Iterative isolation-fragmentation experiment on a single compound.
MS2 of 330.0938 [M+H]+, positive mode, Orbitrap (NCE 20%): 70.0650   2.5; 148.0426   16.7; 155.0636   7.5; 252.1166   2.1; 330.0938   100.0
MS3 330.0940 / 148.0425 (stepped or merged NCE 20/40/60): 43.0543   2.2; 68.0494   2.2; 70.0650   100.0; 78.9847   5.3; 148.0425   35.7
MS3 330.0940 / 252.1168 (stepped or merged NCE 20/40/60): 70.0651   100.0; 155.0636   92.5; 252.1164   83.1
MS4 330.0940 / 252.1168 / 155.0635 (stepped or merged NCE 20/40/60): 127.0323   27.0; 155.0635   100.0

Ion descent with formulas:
C13H20N3O3S2+, minus C8H10N2OS gives C5H10NO2S+
C13H20N3O3S2+, minus CH2O2S gives C12H18N3OS+, minus C5H7NO gives C7H11N2S+
{"formula": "C13H19N3O3S2", "smiles": "CS(=O)(=O)N1CCCC1C(=O)Nc1nc2c(s1)CCCC2"}
